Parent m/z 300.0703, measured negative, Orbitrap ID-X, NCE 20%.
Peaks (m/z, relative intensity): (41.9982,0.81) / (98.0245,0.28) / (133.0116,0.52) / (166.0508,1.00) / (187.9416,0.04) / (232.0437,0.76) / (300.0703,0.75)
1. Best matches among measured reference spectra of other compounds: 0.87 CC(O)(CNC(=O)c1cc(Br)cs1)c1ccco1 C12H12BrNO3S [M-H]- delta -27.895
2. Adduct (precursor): [M-H]-
3. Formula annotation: C16H15NO3S
4. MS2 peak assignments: 232.0437 C12H10NO2S-, 166.0508 C8H8NO3-, 133.0116 C8H5S-, 98.0245 C4H4NO2-, 41.9982 CNO-
5. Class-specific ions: 41.9982 = cyanate
6. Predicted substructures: amide; alcohol; benzene ring; furan; thiophene
7. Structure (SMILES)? CC(O)(CNC(=O)c1cc2ccccc2s1)c1ccco1
8. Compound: N-[2-(furan-2-yl)-2-hydroxypropyl]-1-benzothiophene-2-carboxamide
